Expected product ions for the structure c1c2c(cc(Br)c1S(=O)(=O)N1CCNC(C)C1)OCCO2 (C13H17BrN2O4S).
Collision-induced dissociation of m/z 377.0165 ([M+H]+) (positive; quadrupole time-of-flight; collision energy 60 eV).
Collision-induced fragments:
70.0647 40
78.0464 34
84.0688 107
85.0763 999
97.0764 27
99.0899 39
149.1338 21
156.9275 64
184.9232 272
184.9301 65
185.9337 42
212.9523 61
